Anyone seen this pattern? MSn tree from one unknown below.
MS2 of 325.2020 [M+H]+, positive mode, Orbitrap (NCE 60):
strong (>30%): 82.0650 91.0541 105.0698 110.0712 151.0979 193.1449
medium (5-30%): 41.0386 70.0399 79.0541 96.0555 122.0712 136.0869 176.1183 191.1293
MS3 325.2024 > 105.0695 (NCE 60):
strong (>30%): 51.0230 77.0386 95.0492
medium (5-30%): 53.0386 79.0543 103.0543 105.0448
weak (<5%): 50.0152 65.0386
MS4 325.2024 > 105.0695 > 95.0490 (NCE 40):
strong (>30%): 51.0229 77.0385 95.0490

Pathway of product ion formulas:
C19H25N4O+ -(C11H16N4O)-> C8H9+
Formula:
C19H24N4O
Give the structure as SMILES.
O=C(CCc1ccccc1)N1CCC(c2nncn2C2CC2)CC1
Which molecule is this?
1-[4-(4-cyclopropyl-4H-1,2,4-triazol-3-yl)piperidin-1-yl]-3-phenylpropan-1-one
